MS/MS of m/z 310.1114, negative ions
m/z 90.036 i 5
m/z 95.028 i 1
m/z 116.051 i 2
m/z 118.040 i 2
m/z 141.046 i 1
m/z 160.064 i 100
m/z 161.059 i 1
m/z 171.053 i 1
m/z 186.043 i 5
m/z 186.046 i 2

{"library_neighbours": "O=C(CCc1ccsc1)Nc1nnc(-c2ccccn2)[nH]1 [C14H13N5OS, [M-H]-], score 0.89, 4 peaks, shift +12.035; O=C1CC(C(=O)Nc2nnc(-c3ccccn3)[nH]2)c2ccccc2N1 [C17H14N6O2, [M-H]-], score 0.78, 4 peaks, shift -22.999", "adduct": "[M-H]-", "formula": "C16H14FN5O", "fragments": "186.043 C8H4N5O-", "name": "3-(2-fluorophenyl)-N-[5-(pyridin-2-yl)-4H-1,2,4-triazol-3-yl]propanamide", "smiles": "c1cccc(CCC(=O)Nc2nnc(-c3ccccn3)[nH]2)c1F", "instrument": "Bruker timsTOF Pro 2", "collision_energy": "60 eV", "ccs": "170.9"}
